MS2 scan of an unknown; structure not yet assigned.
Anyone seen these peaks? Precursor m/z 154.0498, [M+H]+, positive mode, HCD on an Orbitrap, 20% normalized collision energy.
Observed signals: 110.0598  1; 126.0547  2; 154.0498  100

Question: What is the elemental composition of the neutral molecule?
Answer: C7H7NO3
Question: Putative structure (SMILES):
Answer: Cn1cc(C(=O)O)ccc1=O
